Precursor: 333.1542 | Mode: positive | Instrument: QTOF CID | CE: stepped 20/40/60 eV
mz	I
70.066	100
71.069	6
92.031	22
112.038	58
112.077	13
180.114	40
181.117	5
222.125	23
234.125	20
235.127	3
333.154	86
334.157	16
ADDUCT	[M+H]+
FRAGMENTS	222.125 C11H16N3O2+; 112.038 C3H5F3N+; 70.066 C4H8N+
FORMULA	C14H19F3N4O2
RDBE	6
GROUPS	amide; secondary amine; pyrrolidine; trifluoromethyl
SMILES	O=C(CCNCC(F)(F)F)N1CCCC1c1noc(C2CC2)n1
